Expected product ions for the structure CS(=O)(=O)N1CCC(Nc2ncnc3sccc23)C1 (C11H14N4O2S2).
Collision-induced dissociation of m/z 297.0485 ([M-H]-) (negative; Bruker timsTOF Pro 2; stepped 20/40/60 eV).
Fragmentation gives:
# large [above 30% of base peak]
219.071; 297.048
# medium [5-30%]
149.018; 150.013; 163.034; 176.029; 190.045
# small [below 5%]
217.056
